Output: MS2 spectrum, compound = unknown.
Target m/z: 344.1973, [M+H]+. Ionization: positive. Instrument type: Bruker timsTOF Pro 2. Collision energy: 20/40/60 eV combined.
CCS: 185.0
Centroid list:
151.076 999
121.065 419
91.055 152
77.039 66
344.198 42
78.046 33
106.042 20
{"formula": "C19H25N3O3", "groups": "alcohol, methoxy, aniline nitrogen, benzene ring, pyridine, piperidine", "smiles": "COc1ccc(CNc2cccnc2N2CCC(O)CC2)c(OC)c1"}
